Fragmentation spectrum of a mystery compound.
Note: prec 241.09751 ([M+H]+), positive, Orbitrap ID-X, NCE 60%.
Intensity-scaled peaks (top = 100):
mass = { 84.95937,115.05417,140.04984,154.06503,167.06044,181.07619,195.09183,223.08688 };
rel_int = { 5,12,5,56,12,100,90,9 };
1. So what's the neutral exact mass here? 240.0899
2. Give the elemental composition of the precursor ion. C14H13N2O2+
3. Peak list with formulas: 223.08688 C14H11N2O+, 195.09183 C13H11N2+, 181.07619 C12H9N2+, 167.06044 C11H7N2+
4. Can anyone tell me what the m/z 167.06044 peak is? C11H7N2+
5. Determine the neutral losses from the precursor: H2O (water) to 223.08688; CH2O2 (formic acid (or H2O + CO)) to 195.09183; C2H4O2 (acetic acid) to 181.07619
6. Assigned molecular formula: C14H12N2O2
7. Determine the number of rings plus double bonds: 10
8. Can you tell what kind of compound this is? Alkaloids and derivatives > Harmala alkaloids
9. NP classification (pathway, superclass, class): Alkaloids; Tryptophan alkaloids; Carboline alkaloids
10. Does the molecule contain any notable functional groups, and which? carboxylic acid; benzene ring; pyridine; indole
11. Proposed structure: O=C(O)CCc1nccc2c1[nH]c1ccccc12
12. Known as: 3-(9H-pyrido(3,4-b)indol-1-yl)propanoic acid
13. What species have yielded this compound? Picrasma quassioides, Eurycoma longifolia, Aerva lanata, Eurycoma harmandiana and others
